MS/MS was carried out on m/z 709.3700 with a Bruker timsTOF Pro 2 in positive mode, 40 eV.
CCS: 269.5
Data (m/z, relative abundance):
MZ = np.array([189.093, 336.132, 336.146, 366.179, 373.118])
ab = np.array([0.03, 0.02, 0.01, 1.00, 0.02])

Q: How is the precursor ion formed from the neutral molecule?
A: [2M+Na]+
Q: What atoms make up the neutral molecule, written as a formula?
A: C19H25N3O3
Q: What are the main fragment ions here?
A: 366.179 C19H25N3NaO3+; 189.093 C12H13O2+
Q: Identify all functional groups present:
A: amide; methoxy; benzene ring; pyrrolidine; pyrazole
Q: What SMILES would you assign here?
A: COc1c(C2CCCN2C(=O)C(OC)c2ccccc2)c(C)nn1C
Q: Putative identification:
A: 2-methoxy-1-[2-(5-methoxy-1,3-dimethyl-1H-pyrazol-4-yl)pyrrolidin-1-yl]-2-phenylethan-1-one
